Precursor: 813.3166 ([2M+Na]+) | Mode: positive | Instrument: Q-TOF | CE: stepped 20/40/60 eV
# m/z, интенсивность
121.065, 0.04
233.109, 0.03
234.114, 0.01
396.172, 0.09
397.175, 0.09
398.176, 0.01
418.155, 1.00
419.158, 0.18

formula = C22H22FN3O3
precursor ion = C44H44F2N6NaO6+
groups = amide; methoxy; benzene ring; pyrazole; aryl fluoride
name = (2S,3S)-2-[1-(2-fluorophenyl)-1H-pyrazol-4-yl]-N-[(2-methoxyphenyl)methyl]oxolane-3-carboxamide
smiles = COc1ccccc1CNC(=O)C1CCOC1c1cnn(-c2ccccc2F)c1
